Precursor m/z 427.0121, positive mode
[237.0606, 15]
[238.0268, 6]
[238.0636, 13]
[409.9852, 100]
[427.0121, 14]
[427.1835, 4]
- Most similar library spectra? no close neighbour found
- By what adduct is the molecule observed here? [M+H]+
- Chemical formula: C20H15BrN2O2S
- Peak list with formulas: 409.9852 C20H13BrNO2S+
- Which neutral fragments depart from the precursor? H3N (ammonia) to 409.9852
- Write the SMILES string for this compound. c1(Sc2ccc(Br)cc2)ccc2c3c(cccc13)C(=O)N(CCN)C2=O
- What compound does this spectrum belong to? MCL-1/BCL-2-IN-2
- Instrument: Orbitrap ID-X
- CE: NCE 15%
